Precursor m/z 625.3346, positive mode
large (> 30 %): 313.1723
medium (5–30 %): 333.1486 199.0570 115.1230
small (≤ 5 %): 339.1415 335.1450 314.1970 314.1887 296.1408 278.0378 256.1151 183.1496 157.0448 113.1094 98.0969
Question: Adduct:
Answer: [2M+H]+
Question: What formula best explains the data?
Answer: C16H22F2N2O2
Question: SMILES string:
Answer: CC1CN(C(=O)CCCOc2ccc(F)cc2F)CC(C)N1
Question: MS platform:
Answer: Bruker timsTOF Pro 2
Question: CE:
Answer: stepped 20/40/60 eV
Question: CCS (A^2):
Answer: 243.4
